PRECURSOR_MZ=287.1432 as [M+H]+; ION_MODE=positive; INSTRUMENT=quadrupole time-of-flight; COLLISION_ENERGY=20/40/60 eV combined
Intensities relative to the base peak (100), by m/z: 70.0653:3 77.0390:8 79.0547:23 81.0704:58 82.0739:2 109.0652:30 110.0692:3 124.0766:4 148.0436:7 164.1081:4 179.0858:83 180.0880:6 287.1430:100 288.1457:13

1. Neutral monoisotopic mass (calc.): 286.1351
2. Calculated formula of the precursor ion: C13H23N2O3S+
3. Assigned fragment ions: 179.0858 C6H15N2O2S+; 164.1081 C10H14NO+; 148.0436 C5H10NO2S+; 124.0766 C7H10NO+; 109.0652 C7H9O+; 81.0704 C6H9+; 79.0547 C6H7+; 77.0390 C6H5+
4. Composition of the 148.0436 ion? C5H10NO2S+
5. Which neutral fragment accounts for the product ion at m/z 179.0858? C7H8O
6. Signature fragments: 70.0653 = pyrrolinium (proline/pyrrolidine immonium)
7. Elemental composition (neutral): C13H22N2O3S
8. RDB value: 4
9. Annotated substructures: amide; sulfonamide; pyrrolidine
10. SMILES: CN(C(=O)C1CC1C1CC1)C1CCN(S(C)(=O)=O)C1
